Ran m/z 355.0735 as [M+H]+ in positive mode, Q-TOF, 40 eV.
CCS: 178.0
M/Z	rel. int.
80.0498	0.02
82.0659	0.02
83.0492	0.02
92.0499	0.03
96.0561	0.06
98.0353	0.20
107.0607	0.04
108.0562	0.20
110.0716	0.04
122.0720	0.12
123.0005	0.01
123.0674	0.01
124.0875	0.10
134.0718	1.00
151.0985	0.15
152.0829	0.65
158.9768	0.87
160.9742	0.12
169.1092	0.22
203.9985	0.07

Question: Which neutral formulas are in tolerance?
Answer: C21H11ClN4 (-2.8 ppm), C10H12F6N2O5 (+3.3 ppm), C15H16Cl2N4O2 (+3.4 ppm), C8H10ClF3N10O (-4.9 ppm); 140 CHNOPSFCl formulas within 10 ppm
Question: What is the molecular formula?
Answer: C15H16Cl2N4O2
Question: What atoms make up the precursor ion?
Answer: C15H17Cl2N4O2+
Question: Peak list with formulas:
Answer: 169.1092 C7H13N4O+; 158.9768 C7H5Cl2+; 134.0718 C7H8N3+
Question: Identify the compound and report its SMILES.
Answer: O=C(Cc1c(Cl)cccc1Cl)NCC1CCC(c2ncn[nH]2)O1
